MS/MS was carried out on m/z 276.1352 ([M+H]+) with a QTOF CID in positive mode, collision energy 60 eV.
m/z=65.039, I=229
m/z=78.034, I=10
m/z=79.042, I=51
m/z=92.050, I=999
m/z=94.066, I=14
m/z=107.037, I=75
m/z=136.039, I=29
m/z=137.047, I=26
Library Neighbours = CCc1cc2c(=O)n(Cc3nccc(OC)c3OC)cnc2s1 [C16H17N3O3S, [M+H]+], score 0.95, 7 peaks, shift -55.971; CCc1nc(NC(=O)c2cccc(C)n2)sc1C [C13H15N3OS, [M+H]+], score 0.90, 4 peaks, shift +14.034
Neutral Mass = 275.1270
Formula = C14H17N3O3
Fragments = 107.037 C6H5NO+; 92.050 C6H6N+; 79.042 C5H5N+
Smiles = COc1ccnc(Cn2cnc(C)c(C)c2=O)c1OC
Name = 3-[(3,4-dimethoxypyridin-2-yl)methyl]-5,6-dimethyl-3,4-dihydropyrimidin-4-one
